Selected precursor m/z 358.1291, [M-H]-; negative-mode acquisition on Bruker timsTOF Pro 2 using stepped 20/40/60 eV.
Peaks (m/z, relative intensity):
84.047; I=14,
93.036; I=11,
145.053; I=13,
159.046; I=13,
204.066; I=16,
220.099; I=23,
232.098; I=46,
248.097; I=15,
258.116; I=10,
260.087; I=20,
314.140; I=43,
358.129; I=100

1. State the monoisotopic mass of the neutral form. 359.1369
2. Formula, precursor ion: C19H20NO6-
3. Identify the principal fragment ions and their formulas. 314.140 C18H20NO4-; 232.098 C13H14NO3-; 220.099 C12H14NO3-; 159.046 C10H7O2-; 84.047 C4H6NO-
4. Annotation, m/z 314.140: C18H20NO4-
5. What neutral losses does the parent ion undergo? CO2 (carbon dioxide) to 314.140
6. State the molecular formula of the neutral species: C19H21NO6
7. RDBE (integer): 10
8. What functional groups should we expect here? carboxylic acid; amide; methoxy; benzene ring; furan
9. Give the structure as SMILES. COc1ccc2c(c1)OCC(C(=O)N(C)Cc1cc(C(=O)O)c(C)o1)C2
10. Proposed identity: 5-{[1-(7-methoxy-3,4-dihydro-2H-1-benzopyran-3-yl)-N-methylformamido]methyl}-2-methylfuran-3-carboxylic acid
